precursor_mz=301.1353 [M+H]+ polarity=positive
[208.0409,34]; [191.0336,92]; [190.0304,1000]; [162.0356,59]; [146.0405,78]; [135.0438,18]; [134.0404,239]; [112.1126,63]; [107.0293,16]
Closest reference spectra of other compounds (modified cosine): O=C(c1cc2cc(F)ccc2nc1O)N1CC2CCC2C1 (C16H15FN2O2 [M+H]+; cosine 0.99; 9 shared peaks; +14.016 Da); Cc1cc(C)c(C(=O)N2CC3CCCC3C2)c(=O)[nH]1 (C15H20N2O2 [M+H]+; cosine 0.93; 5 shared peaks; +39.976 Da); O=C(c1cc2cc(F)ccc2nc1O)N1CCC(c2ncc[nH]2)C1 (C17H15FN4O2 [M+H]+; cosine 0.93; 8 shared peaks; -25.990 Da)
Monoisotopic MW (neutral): 300.1274
Q: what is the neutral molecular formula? C17H17FN2O2
Proposed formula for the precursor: C17H18FN2O2+
Translate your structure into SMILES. O=C(c1cc2cc(F)ccc2nc1O)N1CC2CCCC2C1
Title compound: 3-[(3aR,6aS)-octahydrocyclopenta[c]pyrrole-2-carbonyl]-6-fluoroquinolin-2-ol
Instrument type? Bruker timsTOF Pro 2
CE: 40 eV
Collision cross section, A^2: 169.2
